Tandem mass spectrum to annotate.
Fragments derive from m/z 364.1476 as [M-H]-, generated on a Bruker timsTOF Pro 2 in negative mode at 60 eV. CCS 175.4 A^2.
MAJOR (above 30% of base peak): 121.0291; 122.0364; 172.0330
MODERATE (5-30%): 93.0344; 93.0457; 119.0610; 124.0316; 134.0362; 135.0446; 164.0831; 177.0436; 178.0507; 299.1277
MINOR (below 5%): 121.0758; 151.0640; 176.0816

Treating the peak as [M-H]- leaves a neutral of 364.1476 + 1.0073 = 365.1549 Da.
Filtering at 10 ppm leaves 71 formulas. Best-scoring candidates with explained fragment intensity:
C18H21F2N3O3 -0.6 ppm, 100%
C13H19N9O4 -3.1 ppm, 100%
C11H18F3N9O2 +3.6 ppm, 100%
C15H22F3N3O4 -3.7 ppm, 100%
Fragment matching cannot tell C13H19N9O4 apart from C18H21F2N3O3; the correct formula is C18H21F2N3O3 (-0.6 ppm, RDBE 9).
Diagnostic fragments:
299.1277 C16H17N3O3-, loss of C2H3F2
134.0362 C6H4N3O-, loss of C12H16F2O2
122.0364 C5H4N3O-, loss of C13H16F2O2
121.0291 C7H5O2-, loss of C11H15F2N3O
119.0610 C7H7N2-, loss of C11H13F2NO3
93.0457 C5H5N2-, loss of C13H15F2NO3
93.0344 C6H5O-, loss of C12H15F2N3O2
Assigned: N-{2-[3-(difluoromethoxy)-4-methoxyphenyl]ethyl}-4,5,6,7-tetrahydro-1H-indazole-4-carboxamide / C18H21F2N3O3 / COc1ccc(CCNC(=O)C2CCCc3[nH]ncc32)cc1OC(F)F
